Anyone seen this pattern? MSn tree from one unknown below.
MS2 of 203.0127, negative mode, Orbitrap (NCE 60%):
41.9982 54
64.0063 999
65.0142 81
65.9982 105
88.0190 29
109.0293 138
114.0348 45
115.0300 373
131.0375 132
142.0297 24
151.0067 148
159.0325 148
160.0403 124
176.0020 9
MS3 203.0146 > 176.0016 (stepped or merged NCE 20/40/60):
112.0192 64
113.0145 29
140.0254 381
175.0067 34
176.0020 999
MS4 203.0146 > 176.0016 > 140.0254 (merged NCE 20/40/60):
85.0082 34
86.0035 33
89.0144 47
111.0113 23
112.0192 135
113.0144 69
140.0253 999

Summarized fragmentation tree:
C9H4ClN4- -(CHN)-> C8H3ClN3- -(ClH)-> C8H2N3-
So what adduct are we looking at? [M-H]-. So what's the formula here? C9H5ClN4. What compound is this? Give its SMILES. N#CC(C#N)=NNc1cccc(Cl)c1. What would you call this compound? cccp.
